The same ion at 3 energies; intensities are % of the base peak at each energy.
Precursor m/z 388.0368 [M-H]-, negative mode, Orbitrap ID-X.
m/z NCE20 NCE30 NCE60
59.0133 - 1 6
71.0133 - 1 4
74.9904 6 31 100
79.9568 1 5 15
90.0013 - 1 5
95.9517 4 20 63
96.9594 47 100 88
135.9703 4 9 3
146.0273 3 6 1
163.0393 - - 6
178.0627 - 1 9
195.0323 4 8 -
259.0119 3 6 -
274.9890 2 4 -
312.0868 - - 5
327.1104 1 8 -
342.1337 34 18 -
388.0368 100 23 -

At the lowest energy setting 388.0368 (C11H18NO10S2-) is the base peak; at the highest, 74.9904 (C2H3OS-) is.
Formula	C11H19NO10S2
Class	Organic oxygen compounds > Organooxygen compounds
Np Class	Amino acids and Peptides > Amino acid glycosides
Smiles	C=CC(O)CC(=NOS(=O)(=O)O)SC1OC(CO)C(O)C(O)C1O
Name	Progoitrin
